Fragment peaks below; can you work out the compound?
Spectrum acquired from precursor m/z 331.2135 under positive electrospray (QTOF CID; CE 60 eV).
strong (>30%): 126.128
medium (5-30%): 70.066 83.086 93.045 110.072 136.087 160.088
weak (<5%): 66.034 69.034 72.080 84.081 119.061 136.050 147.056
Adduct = [M+H]+
Neutral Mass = 330.2056
Precursor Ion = C18H27N4O2+
Diagnostic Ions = 70.066 = pyrrolinium (proline/pyrrolidine immonium)
Formula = C18H26N4O2
Rdbe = 8
Smiles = C1CC1C(=O)Nc1ccc(NC(=O)C(C)N2C(C)CCC2C)cn1
Name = N-{5-[2-(2,5-dimethylpyrrolidin-1-yl)propanamido]pyridin-2-yl}cyclopropanecarboxamide
